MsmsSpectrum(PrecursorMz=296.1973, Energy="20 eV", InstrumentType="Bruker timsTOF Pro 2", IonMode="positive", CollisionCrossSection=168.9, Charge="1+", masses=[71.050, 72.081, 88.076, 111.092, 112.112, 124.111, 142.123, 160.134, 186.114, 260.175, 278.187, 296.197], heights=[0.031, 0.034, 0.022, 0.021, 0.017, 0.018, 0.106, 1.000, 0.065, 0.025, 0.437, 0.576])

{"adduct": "[M+H]+", "formula": "C15H25N3O3", "smiles": "CC1(C)CN(C(=O)NCC2(CC#N)CC2)CC(CCO)O1"}
